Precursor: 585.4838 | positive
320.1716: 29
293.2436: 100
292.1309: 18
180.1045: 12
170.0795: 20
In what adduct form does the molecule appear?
[2M+H]+
Which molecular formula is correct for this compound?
C15H28N6
Instrument:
Bruker timsTOF Pro 2
Which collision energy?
20/40/60 eV combined
Collision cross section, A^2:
236.5
